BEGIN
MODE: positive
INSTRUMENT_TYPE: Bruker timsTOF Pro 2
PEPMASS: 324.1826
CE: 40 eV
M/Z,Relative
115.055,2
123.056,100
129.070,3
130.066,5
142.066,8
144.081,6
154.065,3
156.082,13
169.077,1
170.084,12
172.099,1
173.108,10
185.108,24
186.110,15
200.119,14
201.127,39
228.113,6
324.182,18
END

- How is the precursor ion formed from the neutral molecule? [M+H]+
- Calc. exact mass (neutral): 323.1746
- Identify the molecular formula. C18H21N5O
- Which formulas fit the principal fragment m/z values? 228.113 C13H14N3O+, 200.119 C12H14N3+, 185.108 C12H13N2+, 173.108 C11H13N2+, 170.084 C11H10N2+, 156.082 C11H10N+, 142.066 C10H8N+, 123.056 C6H7N2O+
- In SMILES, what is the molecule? Cc1nn(C)cc1C(=O)NCc1cc(N(C)C)nc2ccccc12
